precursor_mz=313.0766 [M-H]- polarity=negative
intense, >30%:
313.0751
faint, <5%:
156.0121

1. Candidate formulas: C15H20ClO3P (+0.1 ppm), C15H14N4O2S (+0.4 ppm), C7H16ClFN8OS (-0.5 ppm), C7H15F5N4O2S (+0.9 ppm), C13H16FN2O4P (+2.2 ppm); 30 CHNOPSFCl formulas within 5 ppm
2. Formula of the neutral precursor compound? C15H14N4O2S
3. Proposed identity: sulfaphenazole
4. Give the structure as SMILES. Nc1ccc(S(=O)(=O)Nc2ccnn2-c2ccccc2)cc1
5. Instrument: Orbitrap ID-X
6. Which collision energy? NCE 20
